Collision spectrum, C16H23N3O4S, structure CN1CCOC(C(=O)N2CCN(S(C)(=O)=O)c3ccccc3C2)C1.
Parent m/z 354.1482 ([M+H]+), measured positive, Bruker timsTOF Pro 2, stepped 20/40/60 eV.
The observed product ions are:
70.066   10
72.081   4
100.077   48
118.066   3
128.071   8
131.074   4
147.093   12
354.149   100
